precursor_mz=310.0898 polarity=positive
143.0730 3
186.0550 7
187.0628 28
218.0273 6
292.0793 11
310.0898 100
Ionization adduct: [M+H]+. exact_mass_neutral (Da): 309.0823. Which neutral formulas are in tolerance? C18H15NO2S (+0.6 ppm), C8H19ClF2N3O3P (+1.5 ppm), C13H18F3NS2 (-2.4 ppm), C7H15ClF3N5O3 (+3.1 ppm), C13H16ClN5S (+3.3 ppm); 24 CHNOPSFCl formulas within 5 ppm. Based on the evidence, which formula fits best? C18H15NO2S. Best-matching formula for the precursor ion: C18H16NO2S+. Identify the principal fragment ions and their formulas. 292.0793 C18H14NOS+, 218.0273 C11H8NO2S+, 187.0628 C11H9NO2+, 186.0550 C11H8NO2+. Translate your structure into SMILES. Cc1ccc(SCc2nc3ccccc3cc2C(=O)O)cc1. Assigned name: 2-{[(4-methylphenyl)sulfanyl]methyl}-3-quinolinecarboxylic acid. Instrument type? Orbitrap ID-X. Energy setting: NCE 20.
